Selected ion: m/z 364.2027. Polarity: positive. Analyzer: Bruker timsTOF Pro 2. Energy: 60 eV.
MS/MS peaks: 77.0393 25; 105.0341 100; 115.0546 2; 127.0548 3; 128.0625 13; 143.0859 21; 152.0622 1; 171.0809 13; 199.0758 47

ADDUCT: [M+H]+
PRECURSOR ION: C22H26N3O2+
FRAGMENTS: 199.0758 C13H11O2+; 105.0341 C7H5O+; 77.0393 C6H5+
DIAGNOSTIC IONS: 77.0393 = phenyl
FORMULA: C22H25N3O2
SMILES: Cc1cnn(C2CCCN(C(=O)c3c(-c4ccccc4)oc(C)c3C)C2)c1
